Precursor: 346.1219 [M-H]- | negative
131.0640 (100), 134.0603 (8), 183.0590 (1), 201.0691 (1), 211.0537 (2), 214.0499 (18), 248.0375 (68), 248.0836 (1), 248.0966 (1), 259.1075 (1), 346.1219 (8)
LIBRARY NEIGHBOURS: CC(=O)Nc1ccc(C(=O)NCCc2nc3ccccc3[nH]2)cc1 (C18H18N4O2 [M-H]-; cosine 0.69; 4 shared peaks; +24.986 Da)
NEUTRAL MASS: 347.1304
CANDIDATE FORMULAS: C10H15F6N7 (-0.4 ppm), C9H25N5O5S2 (-1.5 ppm), C17H21N3O3S (-3.4 ppm); 35 CHNOPSFCl formulas within 5 ppm
FORMULA: C17H21N3O3S
SMILES: CCN=C1SC(CC(=O)Nc2ccc(C(C)=O)cc2)C(=O)N1CC
INSTRUMENT: Orbitrap ID-X
COLLISION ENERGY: NCE 20
